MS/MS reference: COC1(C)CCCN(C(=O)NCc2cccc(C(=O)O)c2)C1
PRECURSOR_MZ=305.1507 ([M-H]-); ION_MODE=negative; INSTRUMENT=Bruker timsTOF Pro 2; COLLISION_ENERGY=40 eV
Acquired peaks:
m/z 104.0509:100, 132.0451:58, 139.0867:48, 171.1138:30, 176.0358:21, 77.0402:14, 96.0821:12, 102.0349:10, 229.1360:7, 94.0670:7, 305.1502:5, 107.0495:3.
